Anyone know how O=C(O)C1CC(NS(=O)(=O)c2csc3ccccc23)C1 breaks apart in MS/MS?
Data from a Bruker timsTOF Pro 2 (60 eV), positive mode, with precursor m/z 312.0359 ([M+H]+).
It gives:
# big peaks (over 30%)
89.039	121.012	133.011 [C8H5S+]
# mid-size peaks (5 to 30%)
77.039 [C6H5+]	149.005	149.010
# small peaks (up to 5%)
134.021	141.071
CCS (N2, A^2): 166.2
